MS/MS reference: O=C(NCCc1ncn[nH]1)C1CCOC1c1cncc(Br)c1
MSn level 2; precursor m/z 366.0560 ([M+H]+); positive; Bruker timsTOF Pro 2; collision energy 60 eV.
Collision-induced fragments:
69.0331 | 3 C4H5O+ / 96.0561 | 100 C4H6N3+ / 130.0653 | 10 C9H8N+ / 131.0754 | 3 / 139.0623 | 7 C5H7N4O+ / 175.0603 | 3 C8H7N4O+ / 185.9565 | 4 C6H5BrNO+ / 195.9764 | 14 C8H7BrN+ / 195.9797 | 11 / 197.9733 | 22 / 197.9896 | 6 C8H9BrN+ / 199.9882 | 10 / 207.9877 | 3 / 228.0030 | 5 C9H11BrNO+ / 229.9959 | 4
CCS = 170.3
